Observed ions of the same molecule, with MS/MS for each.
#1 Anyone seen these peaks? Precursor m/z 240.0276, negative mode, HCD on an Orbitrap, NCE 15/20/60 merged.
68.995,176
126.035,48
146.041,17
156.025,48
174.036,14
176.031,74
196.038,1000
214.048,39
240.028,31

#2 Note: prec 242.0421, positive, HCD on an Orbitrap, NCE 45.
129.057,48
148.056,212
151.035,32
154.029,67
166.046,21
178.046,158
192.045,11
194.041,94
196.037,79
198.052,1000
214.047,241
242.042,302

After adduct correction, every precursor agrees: 241.0349 from 240.0276 as [M-H]-, 241.0348 from 242.0421 as [M+H]+.
{"formula": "C11H6F3NO2", "fragments": "from the [M+H]+ precursor, 214.047 C10H7F3NO+, 198.052 C10H7F3N+, 196.037 C10H5F3N+, 194.041 C10H6F2NO+, 178.046 C10H6F2N+", "smiles": "O=C(O)c1cnc2ccccc2c1C(F)(F)F"}
